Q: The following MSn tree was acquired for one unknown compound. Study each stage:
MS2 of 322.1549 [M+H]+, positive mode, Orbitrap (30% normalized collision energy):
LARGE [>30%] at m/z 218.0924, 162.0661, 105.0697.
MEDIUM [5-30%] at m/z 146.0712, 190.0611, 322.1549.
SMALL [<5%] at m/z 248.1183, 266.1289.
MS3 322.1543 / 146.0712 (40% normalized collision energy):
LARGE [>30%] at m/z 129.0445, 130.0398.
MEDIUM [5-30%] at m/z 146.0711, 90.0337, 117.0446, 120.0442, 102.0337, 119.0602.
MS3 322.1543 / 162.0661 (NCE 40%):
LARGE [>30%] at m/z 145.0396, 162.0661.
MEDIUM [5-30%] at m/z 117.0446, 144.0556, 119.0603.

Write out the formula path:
C19H20N3O2+, minus C11H12O2 gives C8H8N3+
C19H20N3O2+, minus C11H12O gives C8H8N3O+
FORMULA: C19H19N3O2
SMILES: CCOC(=O)c1nc(NC(C)c2ccccc2)c2ccccc2n1
